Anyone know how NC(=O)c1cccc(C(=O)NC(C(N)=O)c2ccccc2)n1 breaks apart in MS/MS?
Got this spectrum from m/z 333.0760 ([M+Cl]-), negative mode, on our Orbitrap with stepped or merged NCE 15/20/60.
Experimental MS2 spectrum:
(41.998, 42) <CNO->;(254.094, 23) <C14H12N3O2->;(297.100, 100) <C15H13N4O3->;(333.077, 67)
